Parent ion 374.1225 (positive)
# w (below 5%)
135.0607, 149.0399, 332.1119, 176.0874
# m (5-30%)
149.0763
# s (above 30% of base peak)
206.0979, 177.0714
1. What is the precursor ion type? [M+H]+
2. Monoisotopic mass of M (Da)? 373.1148
3. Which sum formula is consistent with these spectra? C20H20FNO3S
4. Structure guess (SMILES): CC(=O)Oc1cc2c(s1)CCN(C(C(=O)C1CC1)c1ccccc1F)C2
5. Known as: Prasugrel
6. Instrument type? Orbitrap ID-X
7. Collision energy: 30% (normalized)
